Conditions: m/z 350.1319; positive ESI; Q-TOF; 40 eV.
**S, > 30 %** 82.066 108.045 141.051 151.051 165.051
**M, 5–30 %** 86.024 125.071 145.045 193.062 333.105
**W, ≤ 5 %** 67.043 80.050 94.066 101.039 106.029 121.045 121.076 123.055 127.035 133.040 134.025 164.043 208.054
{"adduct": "[M+H]+", "formula": "C17H17F2N3O3", "smiles": "Cn1cc(C(N)=O)cc1C(=O)N1CC(O)CC1c1ccc(F)c(F)c1"}
